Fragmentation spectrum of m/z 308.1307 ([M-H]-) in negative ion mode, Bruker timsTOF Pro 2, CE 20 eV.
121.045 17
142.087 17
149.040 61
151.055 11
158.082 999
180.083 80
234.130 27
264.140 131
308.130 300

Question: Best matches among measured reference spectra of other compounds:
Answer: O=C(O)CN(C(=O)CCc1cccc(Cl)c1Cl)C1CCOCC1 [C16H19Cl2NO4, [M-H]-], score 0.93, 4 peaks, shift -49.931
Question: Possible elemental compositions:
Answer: C16H20FNO4 (+1.1 ppm), C12H19N7OS (+2.6 ppm), C11H20F5NO3 (+5.3 ppm), C17H21F2NS (+5.5 ppm), C12H16FN7O2 (+9.8 ppm); 31 CHNOPSFCl formulas within 10 ppm
Question: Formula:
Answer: C16H20FNO4
Question: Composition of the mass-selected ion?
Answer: C16H19FNO4-
Question: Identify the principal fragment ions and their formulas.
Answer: 264.140 C15H19FNO2-, 180.083 C10H11FNO-, 158.082 C7H12NO3-, 149.040 C9H6FO-
Question: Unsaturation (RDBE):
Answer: 7
Question: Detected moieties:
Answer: carboxylic acid; amide; benzene ring; aryl fluoride
Question: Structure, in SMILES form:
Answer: C1CC(N(CC(=O)O)C(=O)CCc2ccc(F)cc2)CCO1
Question: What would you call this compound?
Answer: 2-[3-(4-fluorophenyl)-N-(oxan-4-yl)propanamido]acetic acid
